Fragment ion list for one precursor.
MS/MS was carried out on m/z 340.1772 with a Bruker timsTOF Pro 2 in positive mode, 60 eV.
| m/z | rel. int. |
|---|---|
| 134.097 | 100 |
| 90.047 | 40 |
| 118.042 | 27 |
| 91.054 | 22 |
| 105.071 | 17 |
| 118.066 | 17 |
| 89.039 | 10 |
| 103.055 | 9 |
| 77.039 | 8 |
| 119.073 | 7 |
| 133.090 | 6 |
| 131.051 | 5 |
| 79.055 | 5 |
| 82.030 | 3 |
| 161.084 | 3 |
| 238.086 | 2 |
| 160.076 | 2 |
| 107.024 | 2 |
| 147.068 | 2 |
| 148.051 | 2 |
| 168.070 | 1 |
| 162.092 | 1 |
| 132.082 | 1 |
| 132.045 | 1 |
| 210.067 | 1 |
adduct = [M+H]+
formula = C18H21N5O2
smiles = C(=O)(c1ccc(CN(CC)c2ncnc3onc(C)c23)cc1)N(C)C
name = 4-{[ethyl({3-methyl-[1,2]oxazolo[5,4-d]pyrimidin-4-yl})amino]methyl}-N,N-dimethylbenzamide
